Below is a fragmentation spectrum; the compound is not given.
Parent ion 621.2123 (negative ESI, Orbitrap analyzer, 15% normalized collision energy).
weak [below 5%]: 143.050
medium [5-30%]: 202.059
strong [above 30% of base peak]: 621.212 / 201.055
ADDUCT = [M+Cl]-
FORMULA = C31H38O11
RDBE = 13
CLASS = Prenol lipids / Diterpenoids
GROUPS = ester, ketone, alcohol, benzene ring
NAME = Baccatin III
SMILES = CC(=O)OC1C(=O)C2(C)C(O)CC3OCC3(OC(C)=O)C2C(OC(=O)c2ccccc2)C2(O)CC(O)C(C)=C1C2(C)C
MAIN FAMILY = Taxaceae
